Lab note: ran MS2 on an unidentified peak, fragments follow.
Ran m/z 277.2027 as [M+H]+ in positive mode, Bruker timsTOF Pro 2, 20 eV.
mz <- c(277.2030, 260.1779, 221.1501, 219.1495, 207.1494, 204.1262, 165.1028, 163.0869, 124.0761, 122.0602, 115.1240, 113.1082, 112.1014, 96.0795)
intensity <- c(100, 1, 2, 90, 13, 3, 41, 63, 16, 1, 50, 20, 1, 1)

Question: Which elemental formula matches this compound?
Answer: C15H24N4O
Question: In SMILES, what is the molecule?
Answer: Cc1ncc(C(=O)N2CC(C)NC(C)C2)c(C(C)C)n1
